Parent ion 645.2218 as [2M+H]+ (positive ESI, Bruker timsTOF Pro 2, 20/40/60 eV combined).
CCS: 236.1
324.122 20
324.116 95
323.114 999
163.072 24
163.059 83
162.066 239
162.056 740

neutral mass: 322.1066
formula: C17H14N4O3
smiles: Cc1oc(-c2ccco2)nc1COc1cccc(-n2cncn2)c1
